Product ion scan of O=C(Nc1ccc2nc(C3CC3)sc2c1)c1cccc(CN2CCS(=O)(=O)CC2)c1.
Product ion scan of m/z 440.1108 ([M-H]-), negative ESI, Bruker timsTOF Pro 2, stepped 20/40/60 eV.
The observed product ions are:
78.9852[8] CH3O2S-
105.0014[4] C3H5O2S-
215.0298[3] C11H7N2OS-
306.0822[49] C18H14N2OS-
322.1028[7] C18H16N3OS-
334.1016[48] C19H16N3OS-
348.1171[5] C20H18N3OS-
440.1105[100] C22H22N3O3S2-
CCS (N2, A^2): 238.0
